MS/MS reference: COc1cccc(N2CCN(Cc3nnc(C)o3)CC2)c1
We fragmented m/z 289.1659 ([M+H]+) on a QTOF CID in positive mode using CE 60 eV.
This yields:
70.066 19 C4H8N+
77.039 66 C6H5+
92.026 33 C4H2N3+
107.050 100 C7H7O+
121.066 11 C8H9O+
130.066 10 C9H8N+
134.061 82 C8H8NO+
146.061 11 C9H8NO+
162.091 29 C10H12NO+
175.087 24 C10H11N2O+
189.103 12 C11H13N2O+
190.110 28 C11H14N2O+
